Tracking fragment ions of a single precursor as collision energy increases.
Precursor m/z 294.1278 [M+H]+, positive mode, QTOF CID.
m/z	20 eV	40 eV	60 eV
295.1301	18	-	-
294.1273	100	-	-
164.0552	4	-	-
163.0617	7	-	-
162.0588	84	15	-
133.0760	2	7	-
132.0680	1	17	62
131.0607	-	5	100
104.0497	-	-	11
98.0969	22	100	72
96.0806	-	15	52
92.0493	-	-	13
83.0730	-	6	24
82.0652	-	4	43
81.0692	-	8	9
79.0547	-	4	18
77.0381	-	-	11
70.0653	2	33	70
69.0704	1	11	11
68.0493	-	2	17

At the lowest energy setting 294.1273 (C14H20N3O2S+) is the base peak; at the highest, 131.0607 (C8H7N2+) is.
- Identify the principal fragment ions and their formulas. 162.0588 C6H12NO2S+, 132.0680 C8H8N2+, 131.0607 C8H7N2+, 98.0969 C6H12N+, 96.0806 C6H10N+, 83.0730 C5H9N+, 82.0652 C5H8N+, 79.0547 C6H7+
- Elemental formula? C14H19N3O2S
- Canonical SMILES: Cc1nc2ccccc2n1S(=O)(=O)N1CCCCCC1
- Compound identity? 1-(azepane-1-sulfonyl)-2-methyl-1H-1,3-benzodiazole
